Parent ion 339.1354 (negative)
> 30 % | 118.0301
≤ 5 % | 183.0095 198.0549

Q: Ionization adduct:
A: [M-H]-
Q: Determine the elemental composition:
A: C19H20N2O4
Q: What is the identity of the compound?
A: 3-[(3-cyanophenoxy)methyl]-N-(4-hydroxycyclohexyl)furan-2-carboxamide
Q: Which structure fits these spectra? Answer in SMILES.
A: N#Cc1cccc(OCc2ccoc2C(=O)NC2CCC(O)CC2)c1
Q: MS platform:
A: Bruker timsTOF Pro 2
Q: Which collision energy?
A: stepped 20/40/60 eV
Q: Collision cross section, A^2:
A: 186.7
